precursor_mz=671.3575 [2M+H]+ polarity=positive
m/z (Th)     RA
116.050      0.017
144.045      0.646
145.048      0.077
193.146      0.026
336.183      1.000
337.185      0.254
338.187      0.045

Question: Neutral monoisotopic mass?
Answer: 335.1746
Question: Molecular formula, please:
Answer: C19H21N5O
Question: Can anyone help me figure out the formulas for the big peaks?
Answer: 336.183 C19H22N5O+, 144.045 C9H6NO+
Question: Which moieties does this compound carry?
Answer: amide; benzene ring; indole; piperidine
Question: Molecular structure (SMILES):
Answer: c1c(C(=O)N2CCC(Nc3ccc(C)nn3)CC2)ccc2cc[nH]c12
Question: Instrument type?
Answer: Bruker timsTOF Pro 2
Question: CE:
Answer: stepped 20/40/60 eV
Question: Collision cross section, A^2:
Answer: 257.9
